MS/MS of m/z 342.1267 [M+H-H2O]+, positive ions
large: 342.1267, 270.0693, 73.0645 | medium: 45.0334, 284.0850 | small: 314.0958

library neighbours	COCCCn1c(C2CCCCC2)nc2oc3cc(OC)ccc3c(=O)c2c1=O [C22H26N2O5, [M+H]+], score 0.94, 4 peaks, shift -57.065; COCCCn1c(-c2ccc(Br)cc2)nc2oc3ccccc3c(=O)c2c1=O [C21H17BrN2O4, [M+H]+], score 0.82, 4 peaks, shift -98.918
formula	C18H21N3O3S
precursor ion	C18H20N3O2S+
rdbe	10
class	Organoheterocyclic compounds > Benzimidazoles > Sulfinylbenzimidazoles
smiles	C(CCOC)Oc1ccnc(C[S+]([O-])c2nc3ccccc3[nH]2)c1C
name	Rabeprazole
instrument	Orbitrap ID-X
collision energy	NCE 20%
